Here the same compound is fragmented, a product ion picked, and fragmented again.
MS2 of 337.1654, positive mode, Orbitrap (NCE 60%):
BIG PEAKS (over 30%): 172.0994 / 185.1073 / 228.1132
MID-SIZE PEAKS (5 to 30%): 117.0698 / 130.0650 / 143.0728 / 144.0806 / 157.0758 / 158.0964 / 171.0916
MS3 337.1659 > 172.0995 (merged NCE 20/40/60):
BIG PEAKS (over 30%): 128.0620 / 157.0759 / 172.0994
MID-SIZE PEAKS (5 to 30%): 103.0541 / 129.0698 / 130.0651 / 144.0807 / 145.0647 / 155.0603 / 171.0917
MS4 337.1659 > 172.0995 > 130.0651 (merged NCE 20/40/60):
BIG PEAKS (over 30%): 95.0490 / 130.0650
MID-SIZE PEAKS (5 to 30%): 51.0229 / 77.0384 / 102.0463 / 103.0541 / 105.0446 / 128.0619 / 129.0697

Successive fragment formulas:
C19H21N4O2+ -(C8H9N2O2)-> C11H12N2+ -(C2H4N)-> C9H8N+
Identify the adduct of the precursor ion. [M+H]+
So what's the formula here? C19H20N4O2
What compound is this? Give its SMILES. Cn1nccc1-c1ccc(CCNC(=O)c2cc(C3CC3)on2)cc1
Give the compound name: 5-cyclopropyl-N-{2-[4-(1-methyl-1H-pyrazol-5-yl)phenyl]ethyl}-1,2-oxazole-3-carboxamide
